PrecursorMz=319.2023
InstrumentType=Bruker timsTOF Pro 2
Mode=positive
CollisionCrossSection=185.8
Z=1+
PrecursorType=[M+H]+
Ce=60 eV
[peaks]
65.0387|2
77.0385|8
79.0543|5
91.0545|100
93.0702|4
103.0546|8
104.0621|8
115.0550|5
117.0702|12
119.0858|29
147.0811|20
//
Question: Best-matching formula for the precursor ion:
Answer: C18H27N2O3+
Question: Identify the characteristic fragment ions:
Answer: 91.0545 = benzyl/tropylium, 77.0385 = phenyl
Question: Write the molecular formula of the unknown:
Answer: C18H26N2O3
Question: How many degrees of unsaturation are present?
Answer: 7
Question: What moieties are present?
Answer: carboxylic acid, amide, tertiary amine, benzene ring, piperazine
Question: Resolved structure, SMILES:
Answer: CC(C)c1cccc(C(=O)N2CCN(C(C)CC(=O)O)CC2)c1
